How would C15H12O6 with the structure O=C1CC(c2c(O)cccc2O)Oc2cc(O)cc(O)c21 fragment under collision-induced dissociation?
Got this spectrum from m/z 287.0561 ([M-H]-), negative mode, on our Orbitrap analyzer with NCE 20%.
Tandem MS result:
125.0243 100
161.0244 22
287.0546 14
